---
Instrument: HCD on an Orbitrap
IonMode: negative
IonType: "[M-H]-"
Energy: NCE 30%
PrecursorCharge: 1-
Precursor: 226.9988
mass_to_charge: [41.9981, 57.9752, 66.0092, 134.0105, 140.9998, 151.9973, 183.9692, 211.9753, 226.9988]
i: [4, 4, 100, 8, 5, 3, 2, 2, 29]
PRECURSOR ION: C5H3N6O3S-
FRAGMENTS: 134.0105 C4N5O-; 41.9981 CNO-
FORMULA: C5H4N6O3S
CLASS: Organosulfur compounds > Thioethers > Aryl thioethers
SMILES: n1c(SC)[nH]n2c(=O)c([N+](=O)[O-])nnc12
NAME: Riamilovir
